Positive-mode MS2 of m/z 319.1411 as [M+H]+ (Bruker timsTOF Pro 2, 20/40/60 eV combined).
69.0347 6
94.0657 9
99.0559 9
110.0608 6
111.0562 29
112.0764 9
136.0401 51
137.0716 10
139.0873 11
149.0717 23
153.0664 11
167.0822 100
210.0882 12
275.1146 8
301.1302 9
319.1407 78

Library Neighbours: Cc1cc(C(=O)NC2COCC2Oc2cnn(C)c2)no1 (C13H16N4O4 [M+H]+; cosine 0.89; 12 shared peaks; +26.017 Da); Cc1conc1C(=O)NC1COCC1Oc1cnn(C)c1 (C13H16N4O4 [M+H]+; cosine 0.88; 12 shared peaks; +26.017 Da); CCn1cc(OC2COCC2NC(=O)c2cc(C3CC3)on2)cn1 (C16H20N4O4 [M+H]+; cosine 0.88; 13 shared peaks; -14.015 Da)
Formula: C15H18N4O4
Fragments: 210.0882 C9H12N3O3+, 167.0822 C8H11N2O2+, 153.0664 C7H9N2O2+, 149.0717 C8H9N2O+, 139.0873 C7H11N2O+, 137.0716 C7H9N2O+, 136.0401 C7H6NO2+, 111.0562 C5H7N2O+
Smiles: Cn1cc(OC2COCC2NC(=O)c2cc(C3CC3)on2)cn1
